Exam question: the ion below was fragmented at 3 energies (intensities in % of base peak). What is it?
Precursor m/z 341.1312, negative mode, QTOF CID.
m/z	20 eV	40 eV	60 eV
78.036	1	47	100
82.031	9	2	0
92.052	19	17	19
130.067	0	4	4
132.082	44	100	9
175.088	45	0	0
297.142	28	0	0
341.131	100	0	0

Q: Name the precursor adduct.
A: [M-H]-
Q: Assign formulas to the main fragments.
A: 297.142 C18H18FN2O-, 175.088 C10H11N2O-
Q: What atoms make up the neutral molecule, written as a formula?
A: C19H19FN2O3
Q: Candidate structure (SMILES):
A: O=C(O)C1CCC(=O)N(CCc2ccc(F)cc2)C1c1ccncc1
